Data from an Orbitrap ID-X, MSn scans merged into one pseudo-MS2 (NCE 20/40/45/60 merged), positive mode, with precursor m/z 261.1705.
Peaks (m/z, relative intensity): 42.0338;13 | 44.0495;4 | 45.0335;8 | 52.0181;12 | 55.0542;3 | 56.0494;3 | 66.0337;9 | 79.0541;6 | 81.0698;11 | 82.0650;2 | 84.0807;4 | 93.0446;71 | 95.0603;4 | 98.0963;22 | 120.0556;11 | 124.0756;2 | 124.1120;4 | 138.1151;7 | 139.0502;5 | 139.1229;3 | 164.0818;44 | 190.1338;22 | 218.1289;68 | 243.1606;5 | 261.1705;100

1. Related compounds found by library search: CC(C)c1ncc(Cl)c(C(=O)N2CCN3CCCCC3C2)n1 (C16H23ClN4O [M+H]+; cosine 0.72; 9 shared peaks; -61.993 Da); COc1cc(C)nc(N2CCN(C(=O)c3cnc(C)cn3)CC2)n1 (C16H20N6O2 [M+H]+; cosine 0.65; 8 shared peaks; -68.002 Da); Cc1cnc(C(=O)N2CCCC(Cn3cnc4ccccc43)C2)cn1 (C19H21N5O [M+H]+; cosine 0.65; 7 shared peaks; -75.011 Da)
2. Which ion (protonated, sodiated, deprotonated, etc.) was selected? [M+H]+
3. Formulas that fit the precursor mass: C14H28S2 (-0.1 ppm), C14H20N4O (-1.9 ppm), C9H20F4N4 (+3.1 ppm); 5 CHNOPSFCl formulas within 5 ppm
4. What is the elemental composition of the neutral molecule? C14H20N4O
5. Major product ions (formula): 218.1289 C12H16N3O+, 164.0818 C8H10N3O+, 93.0446 C5H5N2+
6. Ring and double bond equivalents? 7
7. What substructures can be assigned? amide, tertiary amine, piperidine, piperazine, pyrimidine
8. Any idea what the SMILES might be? c1(C)nccc(C(=O)N2CCN3CCCCC3C2)n1
